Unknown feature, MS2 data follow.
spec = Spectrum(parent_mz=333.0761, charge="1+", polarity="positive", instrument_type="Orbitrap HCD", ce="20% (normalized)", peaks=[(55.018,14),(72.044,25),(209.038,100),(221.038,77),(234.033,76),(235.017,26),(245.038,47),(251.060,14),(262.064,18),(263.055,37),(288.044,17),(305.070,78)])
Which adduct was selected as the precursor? [M+H]+
Monoisotopic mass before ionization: 332.0692
Write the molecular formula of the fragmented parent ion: C13H13N6O3S+
m/z 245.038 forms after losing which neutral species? CH4N4O
Which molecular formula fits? C13H12N6O3S
Resolved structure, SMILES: COC(=O)c1ccc2nc(NC(=O)CCn3cnnn3)sc2c1
